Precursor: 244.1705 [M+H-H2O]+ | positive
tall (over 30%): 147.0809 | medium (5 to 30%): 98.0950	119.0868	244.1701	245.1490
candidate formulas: C13H24FNO3 (-0.9 ppm), C16H23NO2 (+3.5 ppm), C11H24ClN5 (+6.8 ppm), C13H27NO2S (-9.4 ppm); 6 CHNOPSFCl formulas within 10 ppm
formula: C16H23NO2
precursor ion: C16H22NO+
fragments: 147.0809 C10H11O+, 119.0868 C9H11+, 98.0950 C6H12N+
smiles: OC1CCC(NC2CCCOc3ccccc32)CC1
instrument: Bruker timsTOF Pro 2
collision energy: 20 eV
ccs: 152.0
